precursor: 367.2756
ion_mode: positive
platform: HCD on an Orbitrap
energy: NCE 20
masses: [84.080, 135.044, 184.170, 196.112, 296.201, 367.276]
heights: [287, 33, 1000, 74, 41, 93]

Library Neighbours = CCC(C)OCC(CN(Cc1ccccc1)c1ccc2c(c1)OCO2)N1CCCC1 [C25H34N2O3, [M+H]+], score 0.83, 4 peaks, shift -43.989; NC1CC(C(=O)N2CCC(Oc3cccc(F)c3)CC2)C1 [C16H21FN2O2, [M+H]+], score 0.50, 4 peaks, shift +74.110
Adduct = [M+H]+
Neutral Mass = 366.2671
Candidate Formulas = C16H36ClFN6 (+2.5 ppm), C18H36F2N2O3 (-2.9 ppm), C24H34N2O (+3.3 ppm), C20H40ClFO2 (-4.8 ppm); 10 CHNOPSFCl formulas within 5 ppm
Formula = C24H34N2O
Fragments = 296.201 C20H26NO+, 196.112 C14H14N+, 184.170 C11H22NO+, 84.080 C5H10N+
Groups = tertiary amine, aniline nitrogen, benzene ring, pyrrolidine
Smiles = CC(C)COCC(CN(Cc1ccccc1)c1ccccc1)N1CCCC1
Name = bepridil
